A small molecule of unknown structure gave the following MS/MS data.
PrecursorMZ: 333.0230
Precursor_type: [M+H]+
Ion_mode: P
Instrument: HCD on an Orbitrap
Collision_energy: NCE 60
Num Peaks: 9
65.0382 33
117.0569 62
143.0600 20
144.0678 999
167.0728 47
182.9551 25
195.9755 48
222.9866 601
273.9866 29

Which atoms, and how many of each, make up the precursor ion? C15H14BrN2O2+. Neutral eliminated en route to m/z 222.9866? C6H6O2. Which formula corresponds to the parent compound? C15H13BrN2O2. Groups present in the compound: amide; benzene ring; furan; aryl bromide. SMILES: c1(C2=NN(C(C)=O)C(c3ccco3)C2)ccc(Br)cc1.
